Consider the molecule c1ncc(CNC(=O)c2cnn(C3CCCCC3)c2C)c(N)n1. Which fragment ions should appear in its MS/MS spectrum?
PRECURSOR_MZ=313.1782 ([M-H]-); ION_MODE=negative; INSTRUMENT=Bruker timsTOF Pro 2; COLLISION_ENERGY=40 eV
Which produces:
HIGH (> 30 %): [94.0411 [C4H4N3-], 163.1238 [C10H15N2-], 206.1296 [C11H16N3O-]]
MID (5–30 %): [81.0463 [C4H5N2-], 122.0359 [C5H4N3O-], 124.0515 [C5H6N3O-], 188.1186 [C11H14N3-]]
LOW (≤ 5 %): [149.0468 [C6H5N4O-]]
Collision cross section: 185.6
